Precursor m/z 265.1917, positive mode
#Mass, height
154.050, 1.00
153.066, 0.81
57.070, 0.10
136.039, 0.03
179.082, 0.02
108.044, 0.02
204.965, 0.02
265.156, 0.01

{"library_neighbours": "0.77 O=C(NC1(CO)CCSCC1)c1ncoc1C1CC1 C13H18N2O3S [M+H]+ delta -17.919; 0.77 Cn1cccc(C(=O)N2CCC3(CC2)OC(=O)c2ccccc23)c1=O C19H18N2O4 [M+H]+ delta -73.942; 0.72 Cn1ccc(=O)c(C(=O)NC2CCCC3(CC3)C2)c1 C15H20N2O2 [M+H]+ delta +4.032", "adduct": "[M+H]+", "formula": "C15H24N2O2", "fragments": "153.066 C7H9N2O2+, 57.070 C4H9+", "diagnostic_ions": "57.070 = butyl cation", "smiles": "CC(C)(C)CC(C)(C)NC(=O)c1ncoc1C1CC1", "instrument": "Orbitrap ID-X", "collision_energy": "NCE 20%"}
